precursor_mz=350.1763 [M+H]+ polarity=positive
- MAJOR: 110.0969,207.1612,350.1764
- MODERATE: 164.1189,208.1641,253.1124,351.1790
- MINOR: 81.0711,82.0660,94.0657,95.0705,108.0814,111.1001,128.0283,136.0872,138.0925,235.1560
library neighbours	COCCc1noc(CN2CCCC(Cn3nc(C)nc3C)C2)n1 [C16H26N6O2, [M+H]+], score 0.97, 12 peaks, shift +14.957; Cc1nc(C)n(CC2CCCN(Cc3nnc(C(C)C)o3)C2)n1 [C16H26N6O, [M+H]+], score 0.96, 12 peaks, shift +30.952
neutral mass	349.1685
candidate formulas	C16H29Cl2N3O (+0.7 ppm), C15H23N7OS (+1.6 ppm), C14H25ClFN5O2 (+2.7 ppm), C11H23N7O6 (-5.6 ppm); 43 CHNOPSFCl formulas within 10 ppm
formula	C15H23N7OS
fragments	207.1612 C11H19N4+; 164.1189 C9H14N3+; 110.0969 C7H12N+
groups	amide; tertiary amine; piperidine
smiles	Cc1nc(C)n(CC2CCCN(CC(=O)Nc3nnc(C)s3)C2)n1
name	2-{3-[(3,5-dimethyl-1H-1,2,4-triazol-1-yl)methyl]piperidin-1-yl}-N-(5-methyl-1,3,4-thiadiazol-2-yl)acetamide
instrument	Bruker timsTOF Pro 2
collision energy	20/40/60 eV combined
ccs	181.3
